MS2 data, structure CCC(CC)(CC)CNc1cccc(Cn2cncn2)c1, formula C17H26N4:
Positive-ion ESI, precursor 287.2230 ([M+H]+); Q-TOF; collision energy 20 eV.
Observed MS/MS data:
287.224|0.14 218.191|1.00 175.099|0.09 119.073|0.22 106.066|0.05
Collision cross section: 183.7
